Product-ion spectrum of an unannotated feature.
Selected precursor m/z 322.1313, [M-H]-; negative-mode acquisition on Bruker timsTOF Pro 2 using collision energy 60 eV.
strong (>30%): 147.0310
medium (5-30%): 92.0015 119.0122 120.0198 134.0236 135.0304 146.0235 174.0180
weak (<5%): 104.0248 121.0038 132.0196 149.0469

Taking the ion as [M-H]-, the neutral mass is 322.1313 + 1.0073 = 323.1386 Da.
Considering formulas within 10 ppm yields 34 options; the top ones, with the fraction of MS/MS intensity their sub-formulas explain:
C17H17N5O2 +1.1 ppm, 100%
C14H18FN5O3 -2.4 ppm, 100%
C12H18ClN9 +3.7 ppm, 100%
C14H21N5O2S -9.3 ppm, 100%
C17H17N5O2 and C12H18ClN9 tie on the fragments. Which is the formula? C17H17N5O2 (+1.1 ppm, RDBE 12).
Top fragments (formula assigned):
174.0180 C7H2N4O2-, loss of C10H14N
149.0469 C6H5N4O-, loss of C11H11NO
147.0310 C6H3N4O-, loss of C11H13NO
135.0304 C5H3N4O-, loss of C12H13NO
132.0196 C6H2N3O-, loss of C11H14N2O
120.0198 C5H2N3O-, loss of C12H14N2O
Substructures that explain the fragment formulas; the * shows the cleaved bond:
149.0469 *Cn1[nH]cc2c(=O)ncnc1-2
147.0310 *Cn1[nH]cc2c(=O)ncnc1-2
135.0304 *n1[nH]cc2c(=O)ncnc1-2
So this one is 2-{4-oxo-1H,2H,4H-pyrazolo[3,4-d]pyrimidin-1-yl}-N-(1-phenylcyclobutyl)acetamide, C17H17N5O2, with SMILES O=C(Cn1[nH]cc2c(=O)ncnc1-2)NC1(c2ccccc2)CCC1.
